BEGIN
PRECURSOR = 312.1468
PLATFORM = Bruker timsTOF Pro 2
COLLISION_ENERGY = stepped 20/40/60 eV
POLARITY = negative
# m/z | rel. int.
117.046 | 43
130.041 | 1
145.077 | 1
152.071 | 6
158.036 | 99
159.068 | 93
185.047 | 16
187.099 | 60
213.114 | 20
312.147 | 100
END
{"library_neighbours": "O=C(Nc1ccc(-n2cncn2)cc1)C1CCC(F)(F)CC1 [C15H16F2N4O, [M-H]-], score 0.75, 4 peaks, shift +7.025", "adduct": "[M-H]-", "neutral_mass": "313.1539", "formula": "C16H19N5O2", "fragments": "185.047 C9H5N4O-; 159.068 C8H7N4-; 152.071 C8H10NO2-", "rdbe": "10", "smiles": "C=C(C)CN(CC)C(=O)C(=O)Nc1ccc(-n2cncn2)cc1"}
